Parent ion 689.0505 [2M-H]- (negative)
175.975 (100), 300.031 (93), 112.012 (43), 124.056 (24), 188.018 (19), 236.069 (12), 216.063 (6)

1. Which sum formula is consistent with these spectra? C14H10F3NO4S
2. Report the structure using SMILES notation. CN(c1ccc(F)cc1)S(=O)(=O)c1cc(C(=O)O)c(F)cc1F
3. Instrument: Bruker timsTOF Pro 2
4. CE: 60 eV
5. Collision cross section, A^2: 228.3
